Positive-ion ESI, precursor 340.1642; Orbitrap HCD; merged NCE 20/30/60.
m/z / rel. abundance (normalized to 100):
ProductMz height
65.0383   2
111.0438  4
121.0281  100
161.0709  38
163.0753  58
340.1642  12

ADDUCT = [M+H]+
PRECURSOR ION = C19H22N3O3+
FORMULA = C19H21N3O3
SMILES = CC(C)Oc1ccc(C(=O)NCc2cc(-c3ccco3)n(C)n2)cc1
